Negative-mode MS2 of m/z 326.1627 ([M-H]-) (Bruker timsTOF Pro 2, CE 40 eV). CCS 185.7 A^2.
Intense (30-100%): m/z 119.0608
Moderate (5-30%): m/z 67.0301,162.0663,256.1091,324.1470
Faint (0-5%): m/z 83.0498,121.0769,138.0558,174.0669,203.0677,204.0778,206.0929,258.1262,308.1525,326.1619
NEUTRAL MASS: 327.1695
PRECURSOR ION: C17H20N5O2-
FRAGMENTS: 162.0663 C8H8N3O-, 119.0608 C7H7N2-, 67.0301 C3H3N2-
FORMULA: C17H21N5O2
RDBE: 10
GROUPS: amide, alcohol, pyrazole, pyrimidine
SMILES: O=C(NC1CC(Cn2cccn2)CC1O)c1cnc(C2CC2)nc1
